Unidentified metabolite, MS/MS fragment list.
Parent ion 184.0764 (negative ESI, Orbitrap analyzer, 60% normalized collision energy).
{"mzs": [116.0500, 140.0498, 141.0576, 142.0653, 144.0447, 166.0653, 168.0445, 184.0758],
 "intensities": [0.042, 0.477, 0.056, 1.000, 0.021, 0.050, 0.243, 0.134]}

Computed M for [M-H]-: 184.0764 + 1.0073 = 185.0837
5 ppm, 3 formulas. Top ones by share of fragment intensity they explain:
C12H11NO -2.1 ppm, 100%
C4H13ClFN5 -3.6 ppm, 14%
C7H11F4N +4.9 ppm, 0%
Assigning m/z 142.0653 as C10H8N- works for C12H11NO; the same peak has no subformula in C4H13ClFN5.
Formula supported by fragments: C12H11NO, -2.1 ppm, RDBE 8.
Sub-formulas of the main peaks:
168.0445 C11H6NO-, loss of CH4
166.0653 C12H8N-, loss of water (H2O)
142.0653 C10H8N-, loss of C2H2O
141.0576 C10H7N-, loss of C2H3O
140.0498 C10H6N-, loss of C2H4O
116.0500 C8H6N-, loss of C4H4O
Substructures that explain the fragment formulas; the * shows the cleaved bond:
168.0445 *C(=O)C=Cc1c[nH]c2ccccc12
142.0653 *C=Cc1c[nH]c2ccccc12
141.0576 *C=Cc1c[nH]c2ccccc12
140.0498 *C=Cc1c[nH]c2ccccc12
With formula C12H11NO, the structure that explains the spectrum is CC(=O)C=Cc1c[nH]c2ccccc12.
